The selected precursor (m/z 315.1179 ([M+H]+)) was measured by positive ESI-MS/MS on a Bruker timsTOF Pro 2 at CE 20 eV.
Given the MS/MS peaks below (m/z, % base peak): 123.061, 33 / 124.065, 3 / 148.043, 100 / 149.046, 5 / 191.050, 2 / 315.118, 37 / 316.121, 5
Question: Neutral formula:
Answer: C14H19FN2O3S
Question: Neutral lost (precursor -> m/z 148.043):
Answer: C9H10FNO
Question: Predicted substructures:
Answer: amide; sulfone; tertiary amine; benzene ring; aryl fluoride
Question: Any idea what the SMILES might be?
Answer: Cc1ccc(CNC(=O)CN2CCS(=O)(=O)CC2)cc1F
Question: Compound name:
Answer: 2-(1,1-dioxo-1lambda6-thiomorpholin-4-yl)-N-[(3-fluoro-4-methylphenyl)methyl]acetamide
